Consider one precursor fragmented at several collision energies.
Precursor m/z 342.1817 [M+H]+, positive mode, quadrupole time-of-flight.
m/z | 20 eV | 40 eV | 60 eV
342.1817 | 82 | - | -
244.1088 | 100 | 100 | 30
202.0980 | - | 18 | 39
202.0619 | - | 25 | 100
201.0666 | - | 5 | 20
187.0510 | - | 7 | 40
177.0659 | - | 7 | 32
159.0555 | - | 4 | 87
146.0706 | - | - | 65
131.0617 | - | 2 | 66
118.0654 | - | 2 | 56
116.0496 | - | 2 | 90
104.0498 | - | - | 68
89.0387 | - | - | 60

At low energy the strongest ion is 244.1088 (C13H14N3O2+), but at high energy 202.0619 (C10H8N3O2+) outgrows it.
Fragment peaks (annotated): 244.1088 C13H14N3O2+, 202.0980 C11H12N3O+, 202.0619 C10H8N3O2+, 201.0666 C11H9N2O2+, 187.0510 C10H7N2O2+, 159.0555 C9H7N2O+, 146.0706 C8H8N3+, 131.0617 C8H7N2+
MolecularFormula: C19H23N3O3
Write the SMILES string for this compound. C1COC2CCCCC2N1C(=O)c1cc(C2CC2)nc2onc(C)c12
